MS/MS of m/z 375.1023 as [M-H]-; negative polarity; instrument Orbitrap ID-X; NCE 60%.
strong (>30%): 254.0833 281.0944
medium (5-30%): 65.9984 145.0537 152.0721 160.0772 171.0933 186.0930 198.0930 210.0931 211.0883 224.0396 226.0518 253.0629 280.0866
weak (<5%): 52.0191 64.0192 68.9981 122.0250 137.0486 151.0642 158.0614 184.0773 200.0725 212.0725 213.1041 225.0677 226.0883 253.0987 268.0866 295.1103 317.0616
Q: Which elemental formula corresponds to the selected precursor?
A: C18H19N2O5S-
Q: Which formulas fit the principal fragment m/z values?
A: 160.0772 C10H10NO-, 152.0721 C8H10NO2-, 145.0537 C9H7NO-
Q: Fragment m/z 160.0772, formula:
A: C10H10NO-
Q: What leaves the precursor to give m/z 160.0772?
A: C8H9NO4S
Q: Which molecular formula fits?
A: C18H20N2O5S
Q: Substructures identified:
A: lactam; methoxy; aniline nitrogen; sulfonamide; benzene ring
Q: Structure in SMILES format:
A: COc1cc(NS(=O)(=O)c2ccc3c(c2)CCCC(=O)N3)cc(OC)c1
